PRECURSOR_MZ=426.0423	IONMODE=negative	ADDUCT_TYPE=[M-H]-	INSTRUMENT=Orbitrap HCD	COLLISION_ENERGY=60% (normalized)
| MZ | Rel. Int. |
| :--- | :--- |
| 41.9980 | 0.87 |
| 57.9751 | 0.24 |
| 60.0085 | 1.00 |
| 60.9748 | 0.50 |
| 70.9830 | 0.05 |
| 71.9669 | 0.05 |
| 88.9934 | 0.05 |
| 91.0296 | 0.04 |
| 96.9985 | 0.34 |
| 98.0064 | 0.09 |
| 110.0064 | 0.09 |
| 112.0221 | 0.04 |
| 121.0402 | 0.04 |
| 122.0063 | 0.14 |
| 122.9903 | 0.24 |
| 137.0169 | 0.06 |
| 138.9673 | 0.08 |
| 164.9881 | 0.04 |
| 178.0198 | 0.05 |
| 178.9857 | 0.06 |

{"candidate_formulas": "C16H12ClF2N5O5 (+0.2 ppm), C28H13NS2 (+1.5 ppm), C16H17N3O7S2 (-2.8 ppm), C15H15ClF4N3O3P (+4.7 ppm); 137 CHNOPSFCl formulas within 5 ppm", "formula": "C16H17N3O7S2", "fragments": "122.9903 C6H3OS-, 122.0063 C6H4NS-, 110.0064 C5H4NS-, 98.0064 C4H4NS-, 96.9985 C4H3NS-, 60.0085 CH2NO2-, 57.9751 CNS-, 41.9980 CNO-", "rdbe": "10", "groups": "carboxylic acid; amide; lactam; methoxy; carbamate; thioether; thiophene", "smiles": "C1(C(=O)O)=C(COC(N)=O)CSC2N1C(=O)C2(NC(=O)Cc1cccs1)OC", "name": "cefoxitin"}
